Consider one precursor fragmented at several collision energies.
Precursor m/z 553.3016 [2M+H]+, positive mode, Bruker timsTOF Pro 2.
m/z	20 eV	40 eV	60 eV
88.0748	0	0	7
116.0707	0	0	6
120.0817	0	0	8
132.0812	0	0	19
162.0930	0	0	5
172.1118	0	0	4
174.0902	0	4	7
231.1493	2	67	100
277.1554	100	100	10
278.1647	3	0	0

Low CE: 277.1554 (C15H21N2O3+) most intense. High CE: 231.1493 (C14H19N2O+) most intense.
fragments: 277.1554 C15H21N2O3+; 231.1493 C14H19N2O+; 132.0812 C9H10N+
formula: C15H20N2O3
name: 2-(5-acetamido-1,2,3,4-tetrahydroisoquinolin-2-yl)butanoic acid
smiles: c1ccc(NC(C)=O)c2c1CN(C(CC)C(=O)O)CC2
